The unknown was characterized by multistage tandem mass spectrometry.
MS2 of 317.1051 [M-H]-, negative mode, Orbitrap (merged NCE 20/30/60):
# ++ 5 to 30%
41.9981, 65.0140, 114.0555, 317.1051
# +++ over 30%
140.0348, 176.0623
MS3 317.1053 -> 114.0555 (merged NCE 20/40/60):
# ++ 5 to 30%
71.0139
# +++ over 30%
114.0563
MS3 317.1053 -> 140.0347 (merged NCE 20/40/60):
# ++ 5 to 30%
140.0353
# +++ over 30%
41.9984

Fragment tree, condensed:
C15H14FN4O3- -(C10H6FN3O)-> C5H8NO2-
C15H14FN4O3- -(C9H8FN3)-> C6H6NO3-
formula	C15H15FN4O3
smiles	O=C(Nc1ccnn1-c1ccc(F)cc1)NC1CC(C(=O)O)C1
